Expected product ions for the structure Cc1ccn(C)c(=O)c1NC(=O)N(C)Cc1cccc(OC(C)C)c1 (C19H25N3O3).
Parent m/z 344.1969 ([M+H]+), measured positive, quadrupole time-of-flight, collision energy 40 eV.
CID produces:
peak_mz	I(rel)	assignment
107.0496	0.27	C7H7O+
109.0764	0.06	C6H9N2+
137.0715	0.14	C7H9N2O+
149.0966	0.33	C10H13O+
165.0664	1.00	C8H9N2O2+
Ion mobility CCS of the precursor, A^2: 182.8
